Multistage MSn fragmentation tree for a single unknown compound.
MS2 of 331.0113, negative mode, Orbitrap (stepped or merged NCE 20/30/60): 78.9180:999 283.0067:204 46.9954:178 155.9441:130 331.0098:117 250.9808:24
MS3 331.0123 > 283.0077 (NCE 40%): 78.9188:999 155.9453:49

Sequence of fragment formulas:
C12H16BrN2O2S- -(CH4S)-> C11H12BrN2O2-
Adduct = [M-H]-
Formula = C12H17BrN2O2S
Smiles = c1(C(=O)NCC(CCSC)OC)cncc(Br)c1
